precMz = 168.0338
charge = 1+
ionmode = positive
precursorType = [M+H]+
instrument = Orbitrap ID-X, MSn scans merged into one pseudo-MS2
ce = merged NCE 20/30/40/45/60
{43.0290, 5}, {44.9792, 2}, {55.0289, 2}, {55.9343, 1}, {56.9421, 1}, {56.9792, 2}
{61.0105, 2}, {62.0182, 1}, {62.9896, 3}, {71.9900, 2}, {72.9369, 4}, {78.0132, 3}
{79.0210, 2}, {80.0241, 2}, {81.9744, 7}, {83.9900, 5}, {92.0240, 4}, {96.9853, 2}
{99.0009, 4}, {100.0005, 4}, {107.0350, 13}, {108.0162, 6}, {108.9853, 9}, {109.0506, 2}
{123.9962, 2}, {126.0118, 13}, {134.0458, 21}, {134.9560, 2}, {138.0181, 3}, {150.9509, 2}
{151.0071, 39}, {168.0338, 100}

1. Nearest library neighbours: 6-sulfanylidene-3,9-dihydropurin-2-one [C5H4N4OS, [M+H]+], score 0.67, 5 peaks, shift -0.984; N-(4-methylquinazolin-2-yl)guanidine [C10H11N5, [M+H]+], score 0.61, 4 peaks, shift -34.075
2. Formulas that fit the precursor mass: C5H5N5S (-0.3 ppm), C6H11Cl2N (-2.0 ppm), C4H7ClFN3O (+2.1 ppm)
3. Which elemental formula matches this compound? C5H5N5S
4. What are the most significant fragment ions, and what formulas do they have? 151.0071 C5H3N4S+; 134.0458 C5H4N5+
5. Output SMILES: Nc1nc(S)c2[nH]cnc2n1
6. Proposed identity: 6-Thioguanine
